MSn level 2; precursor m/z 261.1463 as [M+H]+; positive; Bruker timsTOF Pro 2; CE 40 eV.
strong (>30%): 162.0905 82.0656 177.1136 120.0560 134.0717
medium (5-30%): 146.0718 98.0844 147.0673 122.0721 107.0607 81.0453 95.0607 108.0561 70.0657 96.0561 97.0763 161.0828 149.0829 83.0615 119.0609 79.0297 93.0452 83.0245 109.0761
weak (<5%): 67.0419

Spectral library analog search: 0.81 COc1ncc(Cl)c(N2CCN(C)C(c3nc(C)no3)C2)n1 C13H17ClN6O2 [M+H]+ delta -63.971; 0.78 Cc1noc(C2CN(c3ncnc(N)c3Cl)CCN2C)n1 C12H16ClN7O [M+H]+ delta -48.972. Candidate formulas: C12H16N6O (+1.8 ppm), C10H21N4O2P (-4.6 ppm), C11H20N2O5 (+6.9 ppm), C14H25ClS (+9.5 ppm); 14 CHNOPSFCl formulas within 10 ppm. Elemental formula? C12H16N6O. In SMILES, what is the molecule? Cc1noc(C2CN(c3cnccn3)CCN2C)n1.
